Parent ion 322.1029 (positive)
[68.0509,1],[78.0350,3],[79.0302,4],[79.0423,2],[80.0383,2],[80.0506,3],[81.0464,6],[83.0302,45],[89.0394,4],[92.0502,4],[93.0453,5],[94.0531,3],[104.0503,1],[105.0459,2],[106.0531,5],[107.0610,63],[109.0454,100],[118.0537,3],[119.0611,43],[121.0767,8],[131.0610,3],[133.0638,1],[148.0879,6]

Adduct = [M+H]+
Formula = C15H16FN3O2S
Fragments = 109.0454 C7H6F+; 94.0531 C5H6N2+
Groups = sulfonamide; benzene ring; pyrrolidine; aryl fluoride
Smiles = Cc1cc(F)ccc1S(=O)(=O)N1CCC(c2cnccn2)C1
Instrument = Bruker timsTOF Pro 2
Collision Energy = 60 eV
Ccs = 167.9
